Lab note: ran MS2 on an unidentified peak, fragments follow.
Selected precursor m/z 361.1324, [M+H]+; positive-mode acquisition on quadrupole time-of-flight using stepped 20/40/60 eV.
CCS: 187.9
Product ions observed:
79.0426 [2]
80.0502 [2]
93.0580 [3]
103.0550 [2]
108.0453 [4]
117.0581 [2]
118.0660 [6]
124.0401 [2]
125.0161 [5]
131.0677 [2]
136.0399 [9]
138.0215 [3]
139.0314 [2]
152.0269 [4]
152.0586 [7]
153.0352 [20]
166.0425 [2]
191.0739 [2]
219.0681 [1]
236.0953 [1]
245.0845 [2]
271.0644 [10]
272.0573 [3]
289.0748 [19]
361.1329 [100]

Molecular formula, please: C19H21ClN2O3
In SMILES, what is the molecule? CC1(C)COC(c2cccc(Cl)c2)CN1Cc1ncccc1C(=O)O
